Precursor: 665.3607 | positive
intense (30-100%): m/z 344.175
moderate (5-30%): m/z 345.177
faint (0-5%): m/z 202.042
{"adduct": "[2M+Na]+", "formula": "C17H24FN3O2", "groups": "amide; urea; benzene ring; piperidine; aryl fluoride", "smiles": "Cc1ccc(C(C)NC(=O)N2CCCC(CC(N)=O)C2)cc1F", "instrument": "Bruker timsTOF Pro 2", "collision_energy": "40 eV", "ccs": "240.6"}
